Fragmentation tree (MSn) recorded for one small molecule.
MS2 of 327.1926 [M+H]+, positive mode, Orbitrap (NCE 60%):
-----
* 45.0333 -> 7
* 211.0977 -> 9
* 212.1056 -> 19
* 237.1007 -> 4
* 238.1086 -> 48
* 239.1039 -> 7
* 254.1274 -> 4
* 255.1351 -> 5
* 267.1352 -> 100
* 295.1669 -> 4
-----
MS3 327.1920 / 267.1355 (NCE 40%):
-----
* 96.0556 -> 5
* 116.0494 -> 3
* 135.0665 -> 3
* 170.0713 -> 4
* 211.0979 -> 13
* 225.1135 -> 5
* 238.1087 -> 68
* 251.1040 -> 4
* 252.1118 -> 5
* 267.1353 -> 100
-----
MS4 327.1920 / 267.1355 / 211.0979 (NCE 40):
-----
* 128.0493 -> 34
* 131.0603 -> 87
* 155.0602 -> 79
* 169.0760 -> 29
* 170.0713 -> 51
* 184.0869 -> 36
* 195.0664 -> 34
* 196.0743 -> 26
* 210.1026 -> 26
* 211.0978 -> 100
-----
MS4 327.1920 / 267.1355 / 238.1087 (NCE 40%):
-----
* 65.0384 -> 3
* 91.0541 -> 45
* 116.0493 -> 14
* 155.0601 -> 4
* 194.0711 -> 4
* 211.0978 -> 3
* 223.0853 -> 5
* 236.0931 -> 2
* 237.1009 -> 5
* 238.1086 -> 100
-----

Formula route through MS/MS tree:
C17H23N6O+, minus C3H8O gives C14H15N6+, minus C2H4N2 gives C12H11N4+
C17H23N6O+, minus C3H8O gives C14H15N6+, minus CH3N gives C13H12N5+
What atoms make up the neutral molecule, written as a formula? C17H22N6O
Translate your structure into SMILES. c1(NCCCOC)nc(Nc2ccccc2C)c2cnn(C)c2n1
